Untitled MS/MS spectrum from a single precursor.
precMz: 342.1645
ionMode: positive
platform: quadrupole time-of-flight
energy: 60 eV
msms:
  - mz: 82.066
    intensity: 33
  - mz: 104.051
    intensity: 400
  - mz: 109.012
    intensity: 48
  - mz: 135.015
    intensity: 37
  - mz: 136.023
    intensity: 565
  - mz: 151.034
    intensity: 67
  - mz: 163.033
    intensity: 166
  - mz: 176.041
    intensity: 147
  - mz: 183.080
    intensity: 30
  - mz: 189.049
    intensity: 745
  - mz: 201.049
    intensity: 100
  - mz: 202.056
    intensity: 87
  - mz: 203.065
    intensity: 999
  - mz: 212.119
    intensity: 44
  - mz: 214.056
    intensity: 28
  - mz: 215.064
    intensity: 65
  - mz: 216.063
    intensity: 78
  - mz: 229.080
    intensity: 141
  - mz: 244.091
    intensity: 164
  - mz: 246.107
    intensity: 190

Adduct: [M+H]+
Formula: C19H23N3OS
Smiles: C1(c2nc(-c3ccncc3)cs2)CCN(C(=O)C2CCCC2)CC1
